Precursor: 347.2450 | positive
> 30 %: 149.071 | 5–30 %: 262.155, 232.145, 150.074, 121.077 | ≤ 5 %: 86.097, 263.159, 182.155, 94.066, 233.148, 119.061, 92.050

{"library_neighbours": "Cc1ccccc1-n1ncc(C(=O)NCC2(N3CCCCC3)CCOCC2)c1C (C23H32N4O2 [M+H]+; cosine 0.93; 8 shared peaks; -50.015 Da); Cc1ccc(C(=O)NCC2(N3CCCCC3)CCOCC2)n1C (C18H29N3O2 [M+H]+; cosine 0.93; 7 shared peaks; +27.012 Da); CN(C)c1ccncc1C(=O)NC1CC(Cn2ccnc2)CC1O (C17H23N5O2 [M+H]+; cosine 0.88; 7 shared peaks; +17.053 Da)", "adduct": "[M+H]+", "candidate_formulas": "C16H31FN4O3 (-0.9 ppm), C19H30N4O2 (+2.4 ppm), C9H28F2N10O2 (+3.6 ppm), C17H29F3N4 (+9.5 ppm); 16 CHNOPSFCl formulas within 10 ppm", "formula": "C19H30N4O2", "smiles": "CN(C)c1ccncc1C(=O)NCC1(N2CCCCC2)CCOCC1", "instrument": "Bruker timsTOF Pro 2", "collision_energy": "40 eV", "ccs": "184.6"}
